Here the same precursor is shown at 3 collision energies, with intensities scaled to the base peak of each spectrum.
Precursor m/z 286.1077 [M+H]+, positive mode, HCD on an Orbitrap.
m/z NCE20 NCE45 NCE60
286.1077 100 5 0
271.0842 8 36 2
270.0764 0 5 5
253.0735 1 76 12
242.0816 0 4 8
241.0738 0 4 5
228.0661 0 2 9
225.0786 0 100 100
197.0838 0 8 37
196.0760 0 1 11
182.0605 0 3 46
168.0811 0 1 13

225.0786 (C14H11NO2+) becomes the base peak at high energy, while 286.1077 (C16H16NO4+) holds that role at low energy.
What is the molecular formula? C16H15NO4
Translate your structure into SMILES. c12c(OC)c(O)c(OC)cc1n(C)c1ccccc1c2=O
